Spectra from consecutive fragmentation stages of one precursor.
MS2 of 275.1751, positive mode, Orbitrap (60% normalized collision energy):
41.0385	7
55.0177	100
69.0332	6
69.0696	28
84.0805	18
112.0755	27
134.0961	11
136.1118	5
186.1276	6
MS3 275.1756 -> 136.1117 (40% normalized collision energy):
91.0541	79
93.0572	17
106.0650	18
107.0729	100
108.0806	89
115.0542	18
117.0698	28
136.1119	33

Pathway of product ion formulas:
C16H23N2O2+ -(C7H9NO2)-> C9H14N+
1. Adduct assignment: [M+H]+
2. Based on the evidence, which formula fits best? C16H22N2O2
3. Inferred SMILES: CCc1cc(NC(=O)C2(C)CCC(=O)NC2)ccc1C
